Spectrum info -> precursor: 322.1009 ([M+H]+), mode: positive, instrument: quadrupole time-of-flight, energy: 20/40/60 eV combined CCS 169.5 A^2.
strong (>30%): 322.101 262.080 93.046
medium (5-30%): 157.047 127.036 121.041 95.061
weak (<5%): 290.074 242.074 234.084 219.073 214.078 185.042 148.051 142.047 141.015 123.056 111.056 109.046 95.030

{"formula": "C15H13F2N3O3", "groups": "ester; amide; methoxy; benzene ring; aryl fluoride", "smiles": "C(=O)(OC)C(NC(=O)c1cnc(C)cn1)c1cc(F)ccc1F"}
